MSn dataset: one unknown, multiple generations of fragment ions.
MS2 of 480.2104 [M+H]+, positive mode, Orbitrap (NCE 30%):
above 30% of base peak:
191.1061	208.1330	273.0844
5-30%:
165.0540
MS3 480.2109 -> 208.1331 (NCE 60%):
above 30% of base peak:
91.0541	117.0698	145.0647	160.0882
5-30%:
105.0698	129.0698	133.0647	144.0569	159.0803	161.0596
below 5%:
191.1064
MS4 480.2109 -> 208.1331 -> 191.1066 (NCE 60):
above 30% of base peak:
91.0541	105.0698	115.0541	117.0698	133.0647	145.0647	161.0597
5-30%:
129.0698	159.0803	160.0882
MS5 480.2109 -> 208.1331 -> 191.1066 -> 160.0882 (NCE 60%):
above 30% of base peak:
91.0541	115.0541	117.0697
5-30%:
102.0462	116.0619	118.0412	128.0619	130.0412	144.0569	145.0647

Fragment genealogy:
C24H29F3N3O4+ -(C12H11F3N2O2)-> C12H18NO2+ -(H3N)-> C12H15O2+ -(CH3O)-> C11H12O+
1. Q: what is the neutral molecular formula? C24H28F3N3O4
2. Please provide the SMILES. COc1ccc(C2CCCN2C(=O)Nc2cc(C(F)(F)F)ccc2N2CCOCC2)cc1OC
